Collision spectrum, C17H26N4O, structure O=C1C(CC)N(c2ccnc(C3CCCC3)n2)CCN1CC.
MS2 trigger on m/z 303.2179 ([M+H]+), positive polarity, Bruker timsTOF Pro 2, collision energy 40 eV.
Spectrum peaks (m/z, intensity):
x = [140.108, 164.119, 176.119, 180.150, 190.134, 217.145, 275.187, 303.219]
abundance = [0.32, 0.08, 0.19, 0.10, 0.07, 0.10, 0.13, 1.00]
